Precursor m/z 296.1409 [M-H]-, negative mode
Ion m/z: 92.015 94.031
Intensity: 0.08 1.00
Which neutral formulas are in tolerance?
C17H19N3O2 (+1.5 ppm), C14H20FN3O3 (-2.3 ppm), C15H24NO3P (-4.1 ppm), C12H20ClN7 (+4.4 ppm), C11H21F2N3O4 (-6.2 ppm); 23 CHNOPSFCl formulas within 10 ppm
Determine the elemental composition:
C17H19N3O2
Structural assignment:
O=C(NCC1CCN(c2ccccc2)C1)c1cccnc1O
Which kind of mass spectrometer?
Bruker timsTOF Pro 2
Energy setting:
60 eV
Collision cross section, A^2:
178.1
